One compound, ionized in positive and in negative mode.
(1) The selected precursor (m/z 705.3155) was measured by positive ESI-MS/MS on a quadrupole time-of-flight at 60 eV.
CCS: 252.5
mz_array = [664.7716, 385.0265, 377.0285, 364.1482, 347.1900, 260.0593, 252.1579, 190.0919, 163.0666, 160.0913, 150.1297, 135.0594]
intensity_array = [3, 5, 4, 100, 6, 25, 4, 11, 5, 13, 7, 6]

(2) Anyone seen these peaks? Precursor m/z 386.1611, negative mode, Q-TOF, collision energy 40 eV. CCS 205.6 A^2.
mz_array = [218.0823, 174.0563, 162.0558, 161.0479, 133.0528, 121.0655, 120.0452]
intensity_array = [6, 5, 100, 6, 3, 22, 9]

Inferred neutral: 341.1631 from 705.3155 as [2M+Na]+, 341.1629 from 386.1611 as [M+HCOO]-
Question: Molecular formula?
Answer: C20H23NO4
Question: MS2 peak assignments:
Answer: from the [2M+Na]+ precursor, 150.1297 C10H16N+
Question: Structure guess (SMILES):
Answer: CCc1cccc(OCC(O)COc2ccc3c(c2)NC(=O)CC3)c1
Question: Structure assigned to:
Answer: 7-[3-(3-ethylphenoxy)-2-hydroxypropoxy]-1,2,3,4-tetrahydroquinolin-2-one
